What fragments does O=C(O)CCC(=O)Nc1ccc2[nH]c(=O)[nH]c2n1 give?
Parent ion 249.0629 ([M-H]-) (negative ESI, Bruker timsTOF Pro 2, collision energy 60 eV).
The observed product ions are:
tall, >30%:
122.0357
medium, 5-30%:
79.0296,106.0406,148.0380,149.0472,78.0212,105.0328
short, <5%:
131.0115,95.0241,175.0273,98.0233
